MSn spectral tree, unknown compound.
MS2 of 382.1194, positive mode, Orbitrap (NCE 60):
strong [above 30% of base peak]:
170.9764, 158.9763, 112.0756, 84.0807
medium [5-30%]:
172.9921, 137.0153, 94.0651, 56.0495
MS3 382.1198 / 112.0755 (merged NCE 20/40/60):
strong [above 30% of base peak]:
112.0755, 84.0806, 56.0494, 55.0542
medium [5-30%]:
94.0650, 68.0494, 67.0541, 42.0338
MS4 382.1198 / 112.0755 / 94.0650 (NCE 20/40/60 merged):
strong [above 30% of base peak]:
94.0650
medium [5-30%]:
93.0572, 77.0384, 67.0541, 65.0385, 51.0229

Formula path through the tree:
C17H22Cl2N5O+, minus C11H12Cl2N4 gives C6H10NO+, minus H2O gives C6H8N+
{"adduct": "[M+H]+", "formula": "C17H21Cl2N5O", "smiles": "O=C(NCc1cn(CCc2cc(Cl)ccc2Cl)nn1)C1CCNCC1"}
